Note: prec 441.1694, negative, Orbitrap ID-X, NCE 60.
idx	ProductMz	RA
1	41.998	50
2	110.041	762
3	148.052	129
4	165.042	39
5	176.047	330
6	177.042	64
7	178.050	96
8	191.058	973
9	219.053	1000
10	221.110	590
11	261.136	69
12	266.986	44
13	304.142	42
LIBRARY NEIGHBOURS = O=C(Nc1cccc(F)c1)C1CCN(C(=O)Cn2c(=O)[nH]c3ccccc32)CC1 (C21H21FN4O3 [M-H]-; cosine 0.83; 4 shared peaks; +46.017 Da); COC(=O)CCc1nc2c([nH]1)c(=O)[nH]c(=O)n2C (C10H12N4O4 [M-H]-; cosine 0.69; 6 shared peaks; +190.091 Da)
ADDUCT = [M-H]-
CANDIDATE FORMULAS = C21H23FN6O4 (+0.4 ppm), C19H25F3N6OS (+0.9 ppm), C18H27ClF4N4O2 (+1.8 ppm), C16H32ClN4O6P (+4.2 ppm); 100 CHNOPSFCl formulas within 5 ppm
FORMULA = C21H23FN6O4
SMILES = Cn1c(=O)[nH]c(=O)c2[nH]c(CCC(=O)N3CCC(C(=O)Nc4cccc(F)c4)CC3)nc21
